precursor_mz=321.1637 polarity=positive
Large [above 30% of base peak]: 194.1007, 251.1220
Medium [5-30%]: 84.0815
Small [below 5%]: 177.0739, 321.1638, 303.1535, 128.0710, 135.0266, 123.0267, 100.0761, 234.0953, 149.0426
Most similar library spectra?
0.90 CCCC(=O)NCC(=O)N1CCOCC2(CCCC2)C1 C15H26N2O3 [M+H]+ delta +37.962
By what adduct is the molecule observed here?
[M+H]+
MolecularFormula:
C17H24N2O2S
Main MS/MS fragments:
251.1220 C13H19N2OS+; 194.1007 C11H16NS+; 177.0739 C11H13S+; 84.0815 C5H10N+
Identify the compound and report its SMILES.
CCCC(=O)NCC(=O)N1CCC(CSc2ccccc2)C1
Which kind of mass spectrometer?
Bruker timsTOF Pro 2
CE:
20/40/60 eV combined
CCS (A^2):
174.0
